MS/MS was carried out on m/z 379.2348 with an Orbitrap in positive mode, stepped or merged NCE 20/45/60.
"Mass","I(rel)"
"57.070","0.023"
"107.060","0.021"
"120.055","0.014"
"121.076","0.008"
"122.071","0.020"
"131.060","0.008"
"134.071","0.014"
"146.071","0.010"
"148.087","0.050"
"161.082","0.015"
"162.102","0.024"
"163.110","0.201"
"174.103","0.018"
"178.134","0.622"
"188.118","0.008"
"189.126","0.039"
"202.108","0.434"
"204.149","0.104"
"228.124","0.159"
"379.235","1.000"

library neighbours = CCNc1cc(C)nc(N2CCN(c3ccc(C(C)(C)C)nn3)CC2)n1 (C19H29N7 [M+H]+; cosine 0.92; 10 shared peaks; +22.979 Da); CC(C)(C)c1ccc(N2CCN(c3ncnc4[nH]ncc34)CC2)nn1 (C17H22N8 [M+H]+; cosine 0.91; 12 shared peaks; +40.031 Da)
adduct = [M+H]+
formula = C20H26N8
fragments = 228.124 C12H14N5+; 204.149 C12H18N3+; 202.108 C10H12N5+; 189.126 C11H15N3+; 178.134 C10H16N3+; 163.110 C9H13N3+; 148.087 C8H10N3+
diagnostic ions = 57.070 = butyl cation
smiles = Cc1ccn(-c2ccc(N3CCN(c4ccc(C(C)(C)C)nn4)CC3)nn2)n1
name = 3-[4-(6-tert-butylpyridazin-3-yl)piperazin-1-yl]-6-(3-methyl-1H-pyrazol-1-yl)pyridazine
